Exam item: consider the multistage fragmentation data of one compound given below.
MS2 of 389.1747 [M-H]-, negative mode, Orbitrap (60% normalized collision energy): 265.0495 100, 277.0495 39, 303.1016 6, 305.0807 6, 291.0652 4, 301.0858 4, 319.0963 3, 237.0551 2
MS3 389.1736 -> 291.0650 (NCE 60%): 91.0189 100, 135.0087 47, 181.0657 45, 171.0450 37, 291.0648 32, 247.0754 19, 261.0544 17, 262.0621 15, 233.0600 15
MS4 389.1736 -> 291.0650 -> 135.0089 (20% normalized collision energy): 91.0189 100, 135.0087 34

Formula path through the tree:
C25H25O4- -(C7H14)-> C18H11O4-
1. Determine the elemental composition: C25H26O4
2. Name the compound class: Isoflavonoids / Isoflav-2-enes
3. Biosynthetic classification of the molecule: Shikimates and Phenylpropanoids / Isoflavonoids
4. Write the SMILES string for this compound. CC(C)=CCCC(C)=CCc1cc(-c2coc3cc(O)ccc3c2=O)ccc1O
5. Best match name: Corylifol A
6. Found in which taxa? Cullen corylifolium
